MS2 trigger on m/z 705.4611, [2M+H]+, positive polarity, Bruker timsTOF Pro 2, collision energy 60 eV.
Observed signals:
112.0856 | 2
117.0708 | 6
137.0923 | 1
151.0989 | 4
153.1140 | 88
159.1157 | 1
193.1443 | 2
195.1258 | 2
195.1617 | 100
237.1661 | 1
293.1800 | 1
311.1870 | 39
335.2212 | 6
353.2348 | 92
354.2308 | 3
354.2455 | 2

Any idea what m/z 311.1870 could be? C18H23N4O+. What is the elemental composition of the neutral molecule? C21H28N4O. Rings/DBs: 10. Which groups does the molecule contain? amide, benzene ring, piperidine. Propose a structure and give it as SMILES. CC(C)n1cnnc1C1CCN(C(=O)CC2CCc3ccccc32)CC1.
